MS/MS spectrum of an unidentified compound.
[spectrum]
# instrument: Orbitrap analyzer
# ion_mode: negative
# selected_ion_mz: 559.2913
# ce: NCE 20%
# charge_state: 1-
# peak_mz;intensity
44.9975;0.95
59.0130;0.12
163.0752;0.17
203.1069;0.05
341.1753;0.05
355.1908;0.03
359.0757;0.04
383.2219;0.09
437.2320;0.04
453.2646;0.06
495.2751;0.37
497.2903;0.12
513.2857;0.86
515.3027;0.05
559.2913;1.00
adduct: [M+HCOO]-
formula: C30H42O7
smiles: CC(C)(O)C=CC(=O)C(C)(O)C1C(O)CC2(C)C3CC=C4C(C=C(O)C(=O)C4(C)C)C3(C)C(=O)CC12C
name: Cucurbitacin I
main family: Cucurbitaceae
